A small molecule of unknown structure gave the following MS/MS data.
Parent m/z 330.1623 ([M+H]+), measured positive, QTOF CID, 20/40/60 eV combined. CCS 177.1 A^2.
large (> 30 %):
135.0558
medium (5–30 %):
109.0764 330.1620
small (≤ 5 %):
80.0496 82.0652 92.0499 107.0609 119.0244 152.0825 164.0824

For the [M+H]+ case the neutral comes to 330.1623 - 1.0073 = 329.1550 Da.
Elemental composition C18H20FN3O2 (+3.2 ppm, RDBE 10), picked from 41 formulas within 10 ppm.
Subformula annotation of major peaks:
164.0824 C8H10N3O+, loss of C10H11FO
135.0558 C7H7N2O+, loss of C11H14FNO
119.0244 C6H3N2O+, loss of C12H18FNO
109.0764 C6H9N2+, loss of C12H12FNO2
Confirmed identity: 3-{[(2R,3S)-2-(4-fluorophenyl)oxolan-3-yl]methyl}-1-(6-methylpyridin-3-yl)urea, C18H20FN3O2, Cc1ccc(NC(=O)NCC2CCOC2c2ccc(F)cc2)cn1
